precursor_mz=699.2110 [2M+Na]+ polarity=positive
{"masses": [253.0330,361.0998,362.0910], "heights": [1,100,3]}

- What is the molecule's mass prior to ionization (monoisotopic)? 338.1103
- What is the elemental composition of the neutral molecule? C14H13F3N6O
- Which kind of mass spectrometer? Bruker timsTOF Pro 2
- Collision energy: 60 eV
- CCS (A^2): 260.8
